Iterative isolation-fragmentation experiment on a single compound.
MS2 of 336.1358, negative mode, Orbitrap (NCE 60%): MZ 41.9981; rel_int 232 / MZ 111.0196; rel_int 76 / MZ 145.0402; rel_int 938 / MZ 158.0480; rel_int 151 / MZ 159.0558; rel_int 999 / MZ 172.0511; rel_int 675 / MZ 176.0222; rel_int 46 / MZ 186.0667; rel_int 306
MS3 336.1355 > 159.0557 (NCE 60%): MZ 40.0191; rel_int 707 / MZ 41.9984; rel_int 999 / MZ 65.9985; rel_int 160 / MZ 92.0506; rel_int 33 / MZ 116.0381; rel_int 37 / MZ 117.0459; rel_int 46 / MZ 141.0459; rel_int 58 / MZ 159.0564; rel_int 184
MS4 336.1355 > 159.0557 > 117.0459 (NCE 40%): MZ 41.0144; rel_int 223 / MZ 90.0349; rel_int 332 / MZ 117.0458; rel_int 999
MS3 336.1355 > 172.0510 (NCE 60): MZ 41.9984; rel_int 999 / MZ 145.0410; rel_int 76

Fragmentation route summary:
C19H18N3O3- -(C10H11NO2)-> C9H7N2O- -(C2H2O)-> C7H5N2-
C19H18N3O3- -(C10H12O2)-> C9H6N3O-
Adduct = [M-H]-
Formula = C19H19N3O3
Smiles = c1ccc2[nH]c(CN(C)C(=O)c3cccc(COC)c3)nc(=O)c2c1
Name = 3-(methoxymethyl)-N-methyl-N-[(4-oxo-3,4-dihydroquinazolin-2-yl)methyl]benzamide
